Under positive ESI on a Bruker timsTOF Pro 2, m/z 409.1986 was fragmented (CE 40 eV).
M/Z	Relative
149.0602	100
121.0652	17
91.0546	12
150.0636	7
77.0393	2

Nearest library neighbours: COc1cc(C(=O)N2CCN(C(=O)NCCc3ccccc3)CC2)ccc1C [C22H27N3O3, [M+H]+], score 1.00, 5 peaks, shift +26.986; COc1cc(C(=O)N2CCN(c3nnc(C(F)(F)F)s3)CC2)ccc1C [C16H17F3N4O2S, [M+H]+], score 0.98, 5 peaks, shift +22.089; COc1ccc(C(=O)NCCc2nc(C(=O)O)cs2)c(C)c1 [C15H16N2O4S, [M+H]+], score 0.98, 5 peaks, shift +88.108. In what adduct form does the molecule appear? [M+H]+. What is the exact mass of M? 408.1910. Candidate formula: C21H24N6O3. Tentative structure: COc1cc(C(=O)N2CCN(C(=O)c3nc4nc(C)cc(C)n4n3)CC2)ccc1C.
